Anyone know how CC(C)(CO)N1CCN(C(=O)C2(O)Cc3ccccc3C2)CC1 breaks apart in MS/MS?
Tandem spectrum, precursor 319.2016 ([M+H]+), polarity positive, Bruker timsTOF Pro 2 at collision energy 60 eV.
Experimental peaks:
{"peakList": [[143.050,0.139,"C10H7O+"],[133.066,0.730,"C9H9O+"],[115.055,0.584,"C9H7+"],[113.072,0.196,"C5H9N2O+"],[105.071,0.632,"C8H9+"],[103.055,0.154,"C8H7+"],[91.055,0.125,"C7H7+"],[87.093,1.000,"C4H11N2+"],[85.077,0.128,"C4H9N2+"],[79.056,0.135,"C6H7+"],[77.040,0.120,"C6H5+"],[70.067,0.088,"C4H8N+"]]}
CCS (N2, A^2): 183.0
